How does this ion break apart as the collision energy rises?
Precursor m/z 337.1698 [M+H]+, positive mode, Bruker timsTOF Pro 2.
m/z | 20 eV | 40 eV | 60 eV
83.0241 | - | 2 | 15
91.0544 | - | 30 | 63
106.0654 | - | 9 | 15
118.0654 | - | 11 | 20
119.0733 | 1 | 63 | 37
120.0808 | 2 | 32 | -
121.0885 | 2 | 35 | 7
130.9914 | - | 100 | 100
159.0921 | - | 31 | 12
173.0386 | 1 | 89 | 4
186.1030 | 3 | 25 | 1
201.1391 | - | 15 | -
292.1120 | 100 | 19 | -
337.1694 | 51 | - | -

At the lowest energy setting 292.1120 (C14H18N3O2S+) is the base peak; at the highest, 130.9914 (C3H3N2O2S+) is.
Fragments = 292.1120 C14H18N3O2S+; 130.9914 C3H3N2O2S+; 121.0885 C8H11N+; 120.0808 C8H10N+; 119.0733 C8H9N+; 118.0654 C8H8N+; 106.0654 C7H8N+; 91.0544 C7H7+
Formula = C16H24N4O2S
Smiles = Cc1ccc(CN(C)C)cc1NS(=O)(=O)c1cnn(C(C)C)c1
